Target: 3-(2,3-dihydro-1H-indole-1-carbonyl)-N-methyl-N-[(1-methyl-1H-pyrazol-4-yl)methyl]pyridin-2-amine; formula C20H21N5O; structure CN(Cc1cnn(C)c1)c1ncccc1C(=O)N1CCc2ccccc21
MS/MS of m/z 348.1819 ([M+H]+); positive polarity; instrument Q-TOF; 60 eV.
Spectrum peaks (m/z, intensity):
- S >30%: 95.0606 [C5H7N2+]
- M 5-30%: 117.0574 [C8H7N+], 132.0813
- W <5%: 78.0341 [C5H4N+], 115.0539, 121.0765 [C7H9N2+], 149.0713 [C8H9N2O+]
